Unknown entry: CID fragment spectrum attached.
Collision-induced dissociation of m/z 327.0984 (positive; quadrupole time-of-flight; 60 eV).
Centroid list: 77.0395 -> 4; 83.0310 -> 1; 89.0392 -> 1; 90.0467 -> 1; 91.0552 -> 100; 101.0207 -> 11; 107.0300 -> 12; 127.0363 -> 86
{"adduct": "[M+H]+", "formula": "C15H16F2N2O2S", "smiles": "CNS(=O)(=O)c1cccc(CNCc2cc(F)ccc2F)c1"}
